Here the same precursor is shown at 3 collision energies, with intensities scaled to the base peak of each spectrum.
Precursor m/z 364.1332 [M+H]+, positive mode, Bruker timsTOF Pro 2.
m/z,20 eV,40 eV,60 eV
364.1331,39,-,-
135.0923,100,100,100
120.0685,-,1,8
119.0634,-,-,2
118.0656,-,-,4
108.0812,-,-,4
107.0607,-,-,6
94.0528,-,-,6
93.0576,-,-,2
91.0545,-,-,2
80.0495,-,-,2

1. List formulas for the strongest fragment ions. 135.0923 C8H11N2+
2. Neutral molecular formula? C17H21N3O4S
3. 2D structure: CN(Cc1cn2c(n1)CCCC2)S(=O)(=O)c1ccc2c(c1)OCCO2
